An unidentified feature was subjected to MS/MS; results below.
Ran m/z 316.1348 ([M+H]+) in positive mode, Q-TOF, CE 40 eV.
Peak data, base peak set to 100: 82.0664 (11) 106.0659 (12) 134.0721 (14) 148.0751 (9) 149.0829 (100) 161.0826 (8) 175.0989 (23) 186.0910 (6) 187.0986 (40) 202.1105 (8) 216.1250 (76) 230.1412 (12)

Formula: C14H17N7S
Smiles: Cc1cn2nc(NC3CCN(Cc4csnn4)C3)ccc2n1
